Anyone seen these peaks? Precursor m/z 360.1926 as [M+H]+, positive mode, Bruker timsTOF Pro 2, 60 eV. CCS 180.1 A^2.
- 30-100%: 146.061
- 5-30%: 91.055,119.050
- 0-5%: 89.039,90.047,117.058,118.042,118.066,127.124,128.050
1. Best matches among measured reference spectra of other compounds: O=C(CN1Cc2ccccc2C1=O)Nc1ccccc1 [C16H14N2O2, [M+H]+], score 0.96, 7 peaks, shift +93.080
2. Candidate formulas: C19H25N3O4 (+2.3 ppm), C16H29ClF3NO2 (+4.0 ppm), C13H27F2N3O6 (-4.1 ppm); 49 CHNOPSFCl formulas within 10 ppm
3. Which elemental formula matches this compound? C19H25N3O4
4. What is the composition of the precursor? C19H26N3O4+
5. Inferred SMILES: COC(=O)C(C)(C)N1CCN(C(=O)CN2Cc3ccccc3C2=O)CC1
